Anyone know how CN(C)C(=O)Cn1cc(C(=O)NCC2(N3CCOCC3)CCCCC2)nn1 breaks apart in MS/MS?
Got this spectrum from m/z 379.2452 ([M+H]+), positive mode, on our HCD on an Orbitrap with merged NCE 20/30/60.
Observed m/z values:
strong (>30%): 58.0649 86.0597 88.0753 153.0655 198.0984 292.1773
medium (5-30%): 44.0493 67.0539 70.0647 82.0284 95.0851 125.0705 127.0863 379.2453
weak (<5%): 112.1117 191.1175
